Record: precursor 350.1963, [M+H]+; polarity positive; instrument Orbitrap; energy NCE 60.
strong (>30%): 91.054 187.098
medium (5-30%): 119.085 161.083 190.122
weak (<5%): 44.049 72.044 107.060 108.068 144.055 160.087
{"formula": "C20H23N5O", "smiles": "CCC(C(=O)NCCNc1ccc(-n2cccc2)nn1)c1ccccc1"}
